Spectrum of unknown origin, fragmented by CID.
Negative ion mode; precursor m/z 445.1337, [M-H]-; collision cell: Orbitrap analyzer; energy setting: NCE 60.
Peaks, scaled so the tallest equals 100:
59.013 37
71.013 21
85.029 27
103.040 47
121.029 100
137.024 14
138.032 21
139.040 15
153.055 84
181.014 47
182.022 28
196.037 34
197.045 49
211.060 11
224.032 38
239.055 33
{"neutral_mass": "446.1424", "precursor_ion": "C19H25O12-", "fragments": "197.045 C9H9O5-; 153.055 C8H9O3-; 121.029 C7H5O2-", "diagnostic_ions": "59.013 = acetate or sugar cross-ring ion", "formula": "C19H26O12", "rdbe": "7", "class": "Phenylpropanoids and polyketides > Tannins > Hydrolyzable tannins", "groups": "carboxylic acid; ester; phenol; alcohol; methoxy; glycoside; benzene ring", "smiles": "COc1cc(C(=O)OCC2OC(OC(C)(C)C(=O)O)C(O)C(O)C2O)cc(OC)c1O"}
